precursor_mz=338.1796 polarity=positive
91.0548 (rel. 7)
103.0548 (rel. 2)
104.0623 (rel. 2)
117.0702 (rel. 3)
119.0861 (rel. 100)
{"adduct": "[M+H]+", "candidate_formulas": "C18H27NO3S (+3.4 ppm), C10H23N7O6 (+4.0 ppm), C19H20FN5 (+6.1 ppm); 26 CHNOPSFCl formulas within 10 ppm", "formula": "C18H27NO3S", "fragments": "119.0861 C9H11+, 117.0702 C9H9+, 91.0548 C7H7+", "smiles": "CCc1cccc(CN(CC2CCCO2)C2CCS(=O)(=O)C2)c1", "instrument": "Bruker timsTOF Pro 2", "collision_energy": "40 eV", "ccs": "180.0"}
